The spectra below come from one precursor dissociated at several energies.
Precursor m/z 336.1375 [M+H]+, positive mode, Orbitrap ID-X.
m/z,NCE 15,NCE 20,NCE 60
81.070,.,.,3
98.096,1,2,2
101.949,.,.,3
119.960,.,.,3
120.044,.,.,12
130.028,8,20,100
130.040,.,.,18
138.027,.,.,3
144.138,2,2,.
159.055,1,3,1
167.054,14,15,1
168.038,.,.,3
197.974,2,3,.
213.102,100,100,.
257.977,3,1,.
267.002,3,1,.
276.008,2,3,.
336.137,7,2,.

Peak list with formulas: 213.102 C13H13N2O+, 120.044 C7H6NO+. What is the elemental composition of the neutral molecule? C16H21N3O3S. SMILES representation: c1cc(C#N)cc(C(=O)N2CCC(N(C)S(=O)(=O)CC)CC2)c1.
